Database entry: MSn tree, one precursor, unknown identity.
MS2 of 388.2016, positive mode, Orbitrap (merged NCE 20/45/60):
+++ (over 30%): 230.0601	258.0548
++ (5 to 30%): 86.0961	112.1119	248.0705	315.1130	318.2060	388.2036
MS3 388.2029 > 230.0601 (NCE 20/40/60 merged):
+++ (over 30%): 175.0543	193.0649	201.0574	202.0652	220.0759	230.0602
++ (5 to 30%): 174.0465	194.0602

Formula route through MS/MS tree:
C24H26N3O2+ -(C8H18N2O)-> C16H8NO+
{"adduct": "[M+H]+", "formula": "C24H25N3O2", "smiles": "CCN(CC)CCCNC(=O)c1cnc2c3c(cccc13)-c1ccccc1C2=O"}
